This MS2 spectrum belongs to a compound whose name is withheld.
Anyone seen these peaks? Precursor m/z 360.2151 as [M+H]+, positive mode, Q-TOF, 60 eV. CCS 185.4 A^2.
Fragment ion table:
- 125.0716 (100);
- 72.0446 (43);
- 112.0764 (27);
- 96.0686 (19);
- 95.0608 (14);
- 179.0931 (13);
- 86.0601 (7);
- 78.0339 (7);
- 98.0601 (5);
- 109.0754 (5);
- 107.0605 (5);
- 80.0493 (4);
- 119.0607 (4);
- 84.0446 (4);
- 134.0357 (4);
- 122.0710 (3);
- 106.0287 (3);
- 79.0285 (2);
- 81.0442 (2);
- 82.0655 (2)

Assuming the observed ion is [M+H]+, M is 360.2151 - 1.0073 = 359.2078 Da.
35 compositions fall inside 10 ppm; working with C17H25N7O2 (+2.4 ppm; RDBE 9).
So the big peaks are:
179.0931 C8H11N4O+, loss of C9H15N3O
125.0716 C6H9N2O+, loss of C11H17N5O
112.0764 C6H10NO+, loss of C11H16N6O
98.0601 C5H8NO+, loss of C12H18N6O
96.0686 C5H8N2+, loss of C12H18N5O2
95.0608 C5H7N2+, loss of C12H19N5O2
86.0601 C4H8NO+, loss of C13H18N6O
78.0339 C5H4N+, loss of C12H22N6O2
72.0446 C3H6NO+, loss of C14H20N6O
All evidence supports C17H25N7O2 with the connectivity CN(C)C(=O)c1ccc(NCC2OCCN(C)C2c2ccnn2C)nn1.
